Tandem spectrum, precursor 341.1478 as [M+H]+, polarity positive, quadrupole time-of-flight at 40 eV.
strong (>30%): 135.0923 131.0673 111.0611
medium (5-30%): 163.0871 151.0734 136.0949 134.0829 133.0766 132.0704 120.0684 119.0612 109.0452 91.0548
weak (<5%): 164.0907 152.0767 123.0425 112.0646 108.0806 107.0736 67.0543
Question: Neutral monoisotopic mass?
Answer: 340.1399
Question: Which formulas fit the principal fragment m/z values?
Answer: 163.0871 C9H11N2O+; 151.0734 C7H10F3+; 131.0673 C7H9F2+; 120.0684 C7H8N2+; 109.0452 C7H6F+
Question: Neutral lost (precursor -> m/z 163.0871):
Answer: C8H9F3O
Question: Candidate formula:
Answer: C17H19F3N2O2
Question: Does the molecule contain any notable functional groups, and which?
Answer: amide; lactam; benzene ring; trifluoromethyl
Question: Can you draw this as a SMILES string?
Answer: c1ccc2c(c1)N(C(=O)C1CCCC(C(F)(F)F)C1)CC(=O)N2C
Question: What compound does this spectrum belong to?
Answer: 1-methyl-4-[3-(trifluoromethyl)cyclohexanecarbonyl]-1,2,3,4-tetrahydroquinoxalin-2-one
